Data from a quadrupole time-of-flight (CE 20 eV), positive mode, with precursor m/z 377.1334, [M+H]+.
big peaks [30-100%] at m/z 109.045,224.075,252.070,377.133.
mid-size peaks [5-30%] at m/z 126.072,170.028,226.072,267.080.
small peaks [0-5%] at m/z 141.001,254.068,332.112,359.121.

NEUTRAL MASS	376.1257
PRECURSOR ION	C19H22FN2O3S+
FRAGMENTS	267.080 C12H15N2O3S+; 252.070 C12H14NO3S+; 126.072 C7H9FN+; 109.045 C7H6F+
DIAGNOSTIC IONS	109.045 = fluorobenzyl
FORMULA	C19H21FN2O3S
RDBE	10
GROUPS	amide; sulfonamide; benzene ring; piperidine; aryl fluoride
SMILES	O=C(NCc1ccccc1F)C1CCCN(S(=O)(=O)c2ccccc2)C1
